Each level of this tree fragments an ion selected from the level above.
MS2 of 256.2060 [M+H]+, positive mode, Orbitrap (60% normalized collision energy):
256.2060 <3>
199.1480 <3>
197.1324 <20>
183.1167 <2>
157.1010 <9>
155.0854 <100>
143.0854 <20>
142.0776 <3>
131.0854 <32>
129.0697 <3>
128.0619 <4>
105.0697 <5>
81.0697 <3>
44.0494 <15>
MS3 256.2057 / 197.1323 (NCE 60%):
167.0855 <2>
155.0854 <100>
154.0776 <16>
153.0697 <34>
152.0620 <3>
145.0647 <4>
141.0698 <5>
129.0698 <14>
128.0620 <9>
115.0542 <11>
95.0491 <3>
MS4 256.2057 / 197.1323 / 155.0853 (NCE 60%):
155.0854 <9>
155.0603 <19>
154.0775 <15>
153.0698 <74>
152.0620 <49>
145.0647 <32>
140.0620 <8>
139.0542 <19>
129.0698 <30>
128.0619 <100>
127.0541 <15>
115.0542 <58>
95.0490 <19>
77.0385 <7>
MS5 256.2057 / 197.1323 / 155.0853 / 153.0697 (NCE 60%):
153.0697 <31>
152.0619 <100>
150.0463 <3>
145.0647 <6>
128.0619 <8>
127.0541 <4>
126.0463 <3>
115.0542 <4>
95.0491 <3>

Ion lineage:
C18H26N+, minus C3H9N gives C15H17+, minus C3H6 gives C12H11+, minus H2 gives C12H9+
1. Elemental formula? C18H25N
2. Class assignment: Morphinans
3. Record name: N,3-Dimethylmorphinan
4. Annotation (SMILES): c12cc(C)ccc1CC1C3CCCCC23CCN1C
